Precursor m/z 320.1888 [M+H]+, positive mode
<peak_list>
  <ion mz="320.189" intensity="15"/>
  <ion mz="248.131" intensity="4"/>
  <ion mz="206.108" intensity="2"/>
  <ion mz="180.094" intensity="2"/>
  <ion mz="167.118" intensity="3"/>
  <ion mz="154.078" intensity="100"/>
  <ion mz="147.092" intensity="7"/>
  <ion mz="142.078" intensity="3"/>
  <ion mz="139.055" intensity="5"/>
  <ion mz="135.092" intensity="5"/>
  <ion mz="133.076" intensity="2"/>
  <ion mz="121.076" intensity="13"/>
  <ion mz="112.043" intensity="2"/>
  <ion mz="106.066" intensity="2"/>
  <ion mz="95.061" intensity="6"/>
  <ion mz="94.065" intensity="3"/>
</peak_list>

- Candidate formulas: C18H26ClN3 (0.0 ppm), C16H22FN5O (+2.1 ppm), C19H21N5 (+5.7 ppm); 17 CHNOPSFCl formulas within 10 ppm
- Molecular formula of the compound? C16H22FN5O
- Proposed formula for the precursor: C16H23FN5O+
- Structure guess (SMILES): c1(CC)ncnc(N2CC(COC)C(c3cnn(C)c3)C2)c1F
- MS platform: Bruker timsTOF Pro 2
- Energy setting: 40 eV
- CCS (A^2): 179.9
